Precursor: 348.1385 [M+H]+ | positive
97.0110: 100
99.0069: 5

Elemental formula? C17H21N3O3S. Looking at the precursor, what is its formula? C17H22N3O3S+. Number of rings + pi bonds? 9. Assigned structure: CN(CCC(=O)NC(N)=O)Cc1ccc(OCc2cccs2)cc1. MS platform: Bruker timsTOF Pro 2. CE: 40 eV. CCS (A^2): 176.0.
